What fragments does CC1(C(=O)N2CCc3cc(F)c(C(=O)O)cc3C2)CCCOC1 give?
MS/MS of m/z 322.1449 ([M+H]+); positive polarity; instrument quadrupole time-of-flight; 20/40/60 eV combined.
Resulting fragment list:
81.070 | 3 C6H9+; 99.081 | 100 C6H11O+; 115.054 | 4 C9H7+; 127.076 | 8 C7H11O2+; 149.040 | 4 C9H6FO+; 160.056 | 4 C10H7FN+; 178.066 | 27 C10H9FNO+; 322.145 | 34 C17H21FNO4+
CCS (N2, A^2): 174.9
